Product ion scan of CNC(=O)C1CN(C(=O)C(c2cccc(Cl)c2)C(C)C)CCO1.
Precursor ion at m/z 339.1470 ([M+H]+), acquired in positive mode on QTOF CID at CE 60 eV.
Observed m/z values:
86.060 , 0.213 / 89.039 , 0.085 / 99.000 , 0.035 / 103.055 , 0.046 / 116.071 , 0.028 / 125.016 , 1.000 / 139.031 , 0.038
CCS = 172.8
